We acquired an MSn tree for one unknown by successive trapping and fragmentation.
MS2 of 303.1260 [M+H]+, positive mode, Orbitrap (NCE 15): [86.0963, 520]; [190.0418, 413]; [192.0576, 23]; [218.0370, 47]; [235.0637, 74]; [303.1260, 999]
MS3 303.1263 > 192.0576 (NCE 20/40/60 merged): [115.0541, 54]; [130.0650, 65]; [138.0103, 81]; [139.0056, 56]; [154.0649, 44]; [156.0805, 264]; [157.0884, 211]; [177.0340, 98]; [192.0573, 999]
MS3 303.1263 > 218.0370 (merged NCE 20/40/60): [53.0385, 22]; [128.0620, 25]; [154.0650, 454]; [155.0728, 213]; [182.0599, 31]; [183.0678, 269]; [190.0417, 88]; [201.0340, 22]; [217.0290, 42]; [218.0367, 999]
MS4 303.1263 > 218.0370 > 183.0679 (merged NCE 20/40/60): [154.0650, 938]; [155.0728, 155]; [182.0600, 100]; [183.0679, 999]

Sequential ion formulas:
C17H20ClN2O+ -(C6H9NO)-> C11H11ClN+
C17H20ClN2O+ -(C5H11N)-> C12H9ClNO+ -(Cl)-> C12H9NO+
1. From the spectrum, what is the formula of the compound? C17H19ClN2O
2. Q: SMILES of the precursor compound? O=C(Cc1cccn1-c1ccc(Cl)cc1)NC1CCCC1
